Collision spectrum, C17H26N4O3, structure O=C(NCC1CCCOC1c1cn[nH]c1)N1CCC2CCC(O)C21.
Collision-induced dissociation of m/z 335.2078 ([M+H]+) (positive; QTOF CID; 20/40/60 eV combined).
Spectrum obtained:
154.087 999
183.113 961
126.092 284
171.113 196
153.103 162
136.076 161
165.103 156
335.209 123
CCS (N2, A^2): 179.5
